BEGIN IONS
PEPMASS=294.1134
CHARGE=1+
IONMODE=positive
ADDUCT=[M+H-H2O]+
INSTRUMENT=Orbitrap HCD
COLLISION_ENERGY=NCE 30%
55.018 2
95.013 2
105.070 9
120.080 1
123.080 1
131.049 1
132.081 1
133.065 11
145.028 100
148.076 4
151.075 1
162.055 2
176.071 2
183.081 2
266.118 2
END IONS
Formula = C18H17NO4
Smiles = c1ccc(C(O)(CNC(=O)c2cc3ccccc3o2)C2CC2)o1
